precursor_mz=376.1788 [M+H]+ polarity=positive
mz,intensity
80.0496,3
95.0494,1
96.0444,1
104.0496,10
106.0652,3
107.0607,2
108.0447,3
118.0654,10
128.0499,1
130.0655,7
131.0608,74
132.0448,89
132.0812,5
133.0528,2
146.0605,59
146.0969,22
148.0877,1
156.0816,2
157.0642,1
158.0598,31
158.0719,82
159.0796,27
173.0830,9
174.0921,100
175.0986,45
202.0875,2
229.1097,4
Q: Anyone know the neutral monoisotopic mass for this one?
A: 375.1695
Q: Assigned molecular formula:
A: C21H21N5O2
Q: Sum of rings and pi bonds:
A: 14
Q: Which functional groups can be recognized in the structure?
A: amide; lactam; benzene ring; pyridine; imidazole
Q: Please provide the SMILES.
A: O=C(CCC1Cc2ccccc2NC1=O)NCc1ccc(-n2ccnc2)nc1
Q: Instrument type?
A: Orbitrap ID-X
Q: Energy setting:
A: NCE 60
